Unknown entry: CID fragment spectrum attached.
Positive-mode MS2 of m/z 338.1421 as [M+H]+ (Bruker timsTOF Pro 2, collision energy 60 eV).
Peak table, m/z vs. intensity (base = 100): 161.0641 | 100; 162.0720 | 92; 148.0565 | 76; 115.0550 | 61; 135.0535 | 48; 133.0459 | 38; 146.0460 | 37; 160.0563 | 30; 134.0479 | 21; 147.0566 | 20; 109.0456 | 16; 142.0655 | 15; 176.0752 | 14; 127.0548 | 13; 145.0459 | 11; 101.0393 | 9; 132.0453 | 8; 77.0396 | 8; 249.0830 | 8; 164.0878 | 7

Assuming [M+H]+, subtracting the adduct gives 338.1421 - 1.0073 = 337.1348 Da for the neutral.
51 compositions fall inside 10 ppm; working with C18H16FN5O (+2.8 ppm; RDBE 13).
Interpretation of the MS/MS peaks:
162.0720 C10H9FN+, loss of C8H8N4O
161.0641 C10H8FN+, loss of C8H9N4O
160.0563 C10H7FN+, loss of C8H10N4O
148.0565 C9H7FN+, loss of C9H10N4O
133.0459 C9H6F+, loss of C9H11N5O
Substructures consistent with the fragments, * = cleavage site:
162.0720 *CCc1c[nH]c2ccc(F)cc12
161.0641 *CCc1c[nH]c2ccc(F)cc12
160.0563 *CCc1c[nH]c2ccc(F)cc12
148.0565 *Cc1c[nH]c2ccc(F)cc12
Our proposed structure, O=C(Cn1nnc2ccccc21)NCCc1c[nH]c2ccc(F)cc12, matches the formula C18H16FN5O.
